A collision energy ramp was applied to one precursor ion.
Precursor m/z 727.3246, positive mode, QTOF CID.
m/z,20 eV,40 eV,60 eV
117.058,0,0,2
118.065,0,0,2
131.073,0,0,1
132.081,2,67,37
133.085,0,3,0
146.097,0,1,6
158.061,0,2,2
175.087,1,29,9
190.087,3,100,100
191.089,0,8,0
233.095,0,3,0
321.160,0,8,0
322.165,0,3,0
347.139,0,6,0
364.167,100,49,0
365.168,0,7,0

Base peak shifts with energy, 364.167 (C21H22N3O3+) first, then 190.087 (C11H12NO2+) at the top of the ramp.
Adduct: [2M+H]+
Formula: C21H21N3O3
Smiles: Cc1ccc2[nH]c(C(=O)NC(C)c3cccc(N4CCOC4=O)c3)cc2c1
